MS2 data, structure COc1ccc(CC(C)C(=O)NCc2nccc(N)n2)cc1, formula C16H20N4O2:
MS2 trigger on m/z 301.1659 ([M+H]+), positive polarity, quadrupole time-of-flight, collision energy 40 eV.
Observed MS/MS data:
{"mz_array": [77.0395,81.0452,91.0549,96.0563,108.0562,109.0640,121.0653,125.0827,149.0965],
 "intensity_array": [2.5,3.7,4.5,13.0,6.4,6.3,100.0,38.7,7.8],
 "annotation": ["C6H5+","C4H5N2+","C7H7+","C4H6N3+","C5H6N3+","C7H9O+","C8H9O+","C5H9N4+","C10H13O+"]}
Ion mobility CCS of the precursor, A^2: 167.2
